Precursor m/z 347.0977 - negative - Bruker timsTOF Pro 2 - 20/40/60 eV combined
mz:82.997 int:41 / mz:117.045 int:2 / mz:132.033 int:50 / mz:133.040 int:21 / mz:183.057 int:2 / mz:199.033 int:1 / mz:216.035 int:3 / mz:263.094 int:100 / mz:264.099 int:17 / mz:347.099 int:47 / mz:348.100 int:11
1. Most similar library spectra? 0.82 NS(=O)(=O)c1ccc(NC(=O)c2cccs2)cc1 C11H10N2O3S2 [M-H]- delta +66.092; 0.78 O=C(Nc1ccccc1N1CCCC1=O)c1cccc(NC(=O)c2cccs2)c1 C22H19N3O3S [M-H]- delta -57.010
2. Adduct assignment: [M-H]-
3. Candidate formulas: C19H16N4OS (+1.4 ppm), C16H14F6N2 (-3.3 ppm), C15H22ClFN2O2S (-7.1 ppm), C11H23ClF2N4S2 (+8.3 ppm), C9H11F3N10O2 (+9.0 ppm); 98 CHNOPSFCl formulas within 10 ppm
4. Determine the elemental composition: C19H16N4OS
5. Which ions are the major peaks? 263.094 C15H11N4O-; 132.033 C7H4N2O-; 82.997 C4H3S-
6. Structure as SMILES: O=C(Nc1ccccc1NCc1cn2ccccc2n1)c1cccs1
